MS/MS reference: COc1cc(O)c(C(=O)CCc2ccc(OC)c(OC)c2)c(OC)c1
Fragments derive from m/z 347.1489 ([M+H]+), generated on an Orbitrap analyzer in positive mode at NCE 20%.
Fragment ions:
ProductMz,Intensity,Ion
151.075,1000,C9H11O2+
155.070,139,C8H11O3+
193.086,166,C11H13O3+
